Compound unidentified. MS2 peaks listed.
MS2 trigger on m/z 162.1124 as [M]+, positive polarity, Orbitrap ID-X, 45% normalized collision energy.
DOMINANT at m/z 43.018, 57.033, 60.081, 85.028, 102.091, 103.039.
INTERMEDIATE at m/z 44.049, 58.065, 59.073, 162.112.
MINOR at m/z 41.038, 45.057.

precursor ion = C7H16NO3+
fragments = 85.028 C4H5O2+, 60.081 C3H10N+, 43.018 C2H3O+
diagnostic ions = 85.028 = acylcarnitine marker; 60.081 = protonated trimethylamine; 58.065 = dimethyliminium
formula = C7H16NO3+
class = Organic nitrogen compounds > Organonitrogen compounds > Quaternary ammonium salts
np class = Fatty acids; Fatty esters; Fatty acyl carnitines
groups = carboxylic acid; alcohol; quaternary ammonium
smiles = C[N+](C)(C)CC(O)CC(=O)O
name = L-carnitine
